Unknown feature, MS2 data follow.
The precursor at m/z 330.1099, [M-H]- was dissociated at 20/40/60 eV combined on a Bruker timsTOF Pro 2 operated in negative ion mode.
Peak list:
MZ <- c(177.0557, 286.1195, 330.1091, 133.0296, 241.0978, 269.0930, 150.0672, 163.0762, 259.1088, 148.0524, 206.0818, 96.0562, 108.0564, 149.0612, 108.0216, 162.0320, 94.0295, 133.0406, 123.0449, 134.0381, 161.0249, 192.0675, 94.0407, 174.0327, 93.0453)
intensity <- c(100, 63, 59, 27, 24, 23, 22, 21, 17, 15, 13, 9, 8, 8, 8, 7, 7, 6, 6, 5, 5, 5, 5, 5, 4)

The [M-H]- assignment implies a neutral mass of 330.1099 + 1.0073 = 331.1172 Da.
With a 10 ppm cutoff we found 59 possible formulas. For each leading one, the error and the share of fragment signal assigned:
C8H19ClFN7O4 +0.2 ppm, 78%
C16H17N3O5 +1.1 ppm, 86%
C14H19F2N3O2S +1.7 ppm, 84%
The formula C16H17N3O5 best accounts for the observed fragments, at +1.1 ppm and RDBE 10.
Product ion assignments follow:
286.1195 C15H16N3O3-, loss of carbon dioxide (CO2)
269.0930 C15H13N2O3-, loss of CH3NO2
241.0978 C14H13N2O2-, loss of C2H3NO3
177.0557 C10H9O3-, loss of C6H7N3O2
133.0296 C8H5O2-, loss of C8H11N3O3
Product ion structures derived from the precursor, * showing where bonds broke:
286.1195 *Cn1cc(NC(=O)C2COc3cc(OC)ccc3C2)cn1
177.0557 *Oc1ccc2c(c1)OCC(C(*)=O)C2
Matched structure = 2-[4-(7-methoxy-3,4-dihydro-2H-1-benzopyran-3-amido)-1H-pyrazol-1-yl]acetic acid, C16H17N3O5, c12ccc(OC)cc1OCC(C(=O)Nc1cnn(CC(=O)O)c1)C2
